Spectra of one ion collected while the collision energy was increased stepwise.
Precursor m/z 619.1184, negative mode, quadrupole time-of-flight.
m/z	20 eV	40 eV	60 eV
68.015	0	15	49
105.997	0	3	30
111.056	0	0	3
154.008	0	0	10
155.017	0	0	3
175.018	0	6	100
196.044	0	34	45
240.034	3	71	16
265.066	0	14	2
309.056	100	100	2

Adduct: [2M-H]-
Fragments: 240.034 C10H10NO4S-, 196.044 C9H10NO2S-, 175.018 C5H7N2O3S-, 105.997 C2H4NO2S-, 68.015 C3H2NO-
Formula: C13H14N2O5S
Smiles: Cc1ccc(S(=O)(=O)NC(C)c2ccon2)cc1C(=O)O
